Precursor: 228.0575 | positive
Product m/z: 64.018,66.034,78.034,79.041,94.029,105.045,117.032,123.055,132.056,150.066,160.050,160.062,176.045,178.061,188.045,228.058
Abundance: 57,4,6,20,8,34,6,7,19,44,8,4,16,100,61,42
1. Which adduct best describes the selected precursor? [M+H]+
2. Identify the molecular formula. C9H7F2N3O2
3. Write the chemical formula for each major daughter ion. 188.045 C9H6N3O2+, 178.061 C8H8N3O2+, 176.045 C8H6N3O2+, 160.050 C8H6N3O+, 150.066 C7H8N3O+, 132.056 C7H6N3+, 117.032 C6H3N3+
4. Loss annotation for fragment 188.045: F2H2
5. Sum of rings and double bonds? 7
6. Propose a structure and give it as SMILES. Cn1ncc2nc(C(F)F)c(C(=O)O)cc21
7. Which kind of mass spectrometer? Orbitrap ID-X, MSn scans merged into one pseudo-MS2
8. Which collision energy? NCE 20/30/40/60 merged
